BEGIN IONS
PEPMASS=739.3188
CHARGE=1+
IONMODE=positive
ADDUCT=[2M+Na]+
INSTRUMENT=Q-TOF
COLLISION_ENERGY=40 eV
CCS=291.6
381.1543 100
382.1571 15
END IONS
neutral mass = 358.1641
formula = C18H22N4O4
